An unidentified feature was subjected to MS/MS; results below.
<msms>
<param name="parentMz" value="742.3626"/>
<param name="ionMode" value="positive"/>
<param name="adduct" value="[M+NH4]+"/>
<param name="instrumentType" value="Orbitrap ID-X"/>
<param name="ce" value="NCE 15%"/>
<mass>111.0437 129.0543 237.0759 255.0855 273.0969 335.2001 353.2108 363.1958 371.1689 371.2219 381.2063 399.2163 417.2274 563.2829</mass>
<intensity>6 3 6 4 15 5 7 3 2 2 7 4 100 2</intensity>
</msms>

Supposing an [M+NH4]+ ion, M works out to 742.3626 - 18.0338 = 724.3288 Da.
Within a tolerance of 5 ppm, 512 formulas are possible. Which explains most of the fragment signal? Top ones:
C39H50FN2O8P -0.1 ppm, 100%
C35H46F5N6O3P -0.2 ppm, 100%
C36H52O15 -2.5 ppm, 98%
Fragment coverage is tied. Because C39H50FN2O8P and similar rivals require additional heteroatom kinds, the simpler C36H52O15 is chosen (-2.5 ppm; RDBE 11).
Identify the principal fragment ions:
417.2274 C24H33O6+, loss of C12H23NO9
399.2163 C24H31O5+, loss of C12H25NO10
381.2063 C24H29O4+, loss of C12H27NO11
353.2108 C23H29O3+, loss of C13H27NO12
335.2001 C23H27O2+, loss of C13H29NO13
273.0969 C12H17O7+, loss of C24H39NO8
255.0855 C12H15O6+, loss of C24H41NO9
237.0759 C12H13O5+, loss of C24H43NO10
111.0437 C6H7O2+, loss of C30H49NO13
Substructures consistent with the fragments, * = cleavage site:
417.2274 *OC1CCC2(C=O)C3CCC4(C)C(c5ccc(=O)oc5)CCC4(O)C3CCC2(O)C1
399.2163 *C1CCC2(C=O)C3CCC4(C)C(c5ccc(=O)oc5)CCC4(O)C3CCC2(O)C1
111.0437 *C(*)c1ccc(=O)oc1
The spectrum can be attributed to Hellebrin, C36H52O15, CC1OC(OC2CCC3(C=O)C4CCC5(C)C(c6ccc(=O)oc6)CCC5(O)C4CCC3(O)C2)C(O)C(O)C1OC1OC(CO)C(O)C(O)C1O.
Natural-product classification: Terpenoids > Steroids > Bufadienolides
